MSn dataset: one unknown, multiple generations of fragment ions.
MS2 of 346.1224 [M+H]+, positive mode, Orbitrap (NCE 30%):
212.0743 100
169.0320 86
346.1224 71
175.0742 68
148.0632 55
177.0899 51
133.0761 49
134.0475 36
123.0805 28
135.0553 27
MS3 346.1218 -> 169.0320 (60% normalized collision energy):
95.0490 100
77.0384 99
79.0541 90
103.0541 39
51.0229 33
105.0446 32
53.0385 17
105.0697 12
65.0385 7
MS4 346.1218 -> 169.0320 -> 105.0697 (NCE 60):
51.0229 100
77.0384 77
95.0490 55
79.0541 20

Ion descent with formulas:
C17H20N3O3S+ -(C9H11N3O)-> C8H9O2S+ -(O2S)-> C8H9+
{"formula": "C17H19N3O3S", "smiles": "Cc1ccc(S(=O)(=O)NCCn2cc(-c3ccco3)cn2)cc1C"}
